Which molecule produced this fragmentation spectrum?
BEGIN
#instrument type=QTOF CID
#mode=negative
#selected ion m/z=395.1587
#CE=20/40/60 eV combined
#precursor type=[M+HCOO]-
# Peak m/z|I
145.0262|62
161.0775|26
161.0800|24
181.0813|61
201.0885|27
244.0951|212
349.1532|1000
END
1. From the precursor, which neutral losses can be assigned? CH2O2 (formic acid from the adduct) to 349.1532
2. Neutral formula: C19H21F3N2O
3. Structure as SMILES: N(C(=O)C(C)C(N)c1ccccc1)C(C)c1cccc(C(F)(F)F)c1
4. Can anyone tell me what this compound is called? 3-amino-2-methyl-3-phenyl-N-{1-[3-(trifluoromethyl)phenyl]ethyl}propanamide
